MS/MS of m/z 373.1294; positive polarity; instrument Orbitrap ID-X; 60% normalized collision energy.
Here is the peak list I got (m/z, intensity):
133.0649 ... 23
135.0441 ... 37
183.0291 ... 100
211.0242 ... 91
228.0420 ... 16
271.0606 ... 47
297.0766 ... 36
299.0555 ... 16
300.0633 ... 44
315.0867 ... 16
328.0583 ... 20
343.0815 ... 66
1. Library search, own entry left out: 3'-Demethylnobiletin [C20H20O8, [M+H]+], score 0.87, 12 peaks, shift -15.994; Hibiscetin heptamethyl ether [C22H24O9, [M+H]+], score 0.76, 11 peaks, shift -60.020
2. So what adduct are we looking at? [M+H]+
3. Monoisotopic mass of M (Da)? 372.1209
4. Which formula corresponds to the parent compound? C20H20O7
5. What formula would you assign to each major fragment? 343.0815 C18H15O7+, 315.0867 C17H15O6+, 297.0766 C17H13O5+
6. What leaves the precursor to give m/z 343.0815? C2H6
7. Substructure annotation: methoxy, benzene ring
8. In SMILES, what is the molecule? COc1ccc(-c2cc(=O)c3c(OC)c(OC)c(OC)c(OC)c3o2)cc1
9. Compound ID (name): Tangeretin
10. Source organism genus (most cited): Citrus
